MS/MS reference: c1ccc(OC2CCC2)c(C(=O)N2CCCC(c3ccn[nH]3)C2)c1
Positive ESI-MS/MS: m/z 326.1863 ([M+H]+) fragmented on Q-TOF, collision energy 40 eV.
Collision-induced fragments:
large (above 30% of base peak): 121.029 [C7H5O2+]	152.119 [C8H14N3+]
medium (5-30%): 91.055 [C7H7+]	133.029 [C8H5O2+]	147.081 [C10H11O+]	175.076 [C11H11O2+]
small (below 5%): 83.061 [C4H7N2+]	93.034 [C6H5O+]	107.050 [C7H7O+]	119.086 [C9H11+]	123.092 [C7H11N2+]	131.050 [C9H7O+]	132.057 [C7H6N3+]	133.066 [C9H9O+]	135.092 [C8H11N2+]	157.065 [C11H9O+]	206.166
